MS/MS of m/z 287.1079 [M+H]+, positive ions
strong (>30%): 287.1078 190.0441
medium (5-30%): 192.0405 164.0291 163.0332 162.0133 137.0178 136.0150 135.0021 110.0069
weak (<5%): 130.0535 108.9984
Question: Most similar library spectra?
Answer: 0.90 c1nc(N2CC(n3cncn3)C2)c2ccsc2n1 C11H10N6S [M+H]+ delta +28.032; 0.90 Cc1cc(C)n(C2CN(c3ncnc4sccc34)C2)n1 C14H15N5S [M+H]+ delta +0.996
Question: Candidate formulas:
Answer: C14H20Cl2N2 (+0.9 ppm), C13H14N6S (+2.0 ppm), C13H11FN6O (+9.7 ppm); 40 CHNOPSFCl formulas within 10 ppm
Question: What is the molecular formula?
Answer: C13H14N6S
Question: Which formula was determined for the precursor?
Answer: C13H15N6S+
Question: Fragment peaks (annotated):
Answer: 190.0441 C9H8N3S+; 164.0291 C7H6N3S+; 163.0332 C8H7N2S+; 162.0133 C7H4N3S+; 135.0021 C6H3N2S+
Question: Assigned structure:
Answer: Cc1nc(C)n(C2CN(c3ncnc4sccc34)C2)n1
Question: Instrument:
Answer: Bruker timsTOF Pro 2
Question: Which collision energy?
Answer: 20/40/60 eV combined
Question: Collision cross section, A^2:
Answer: 168.4
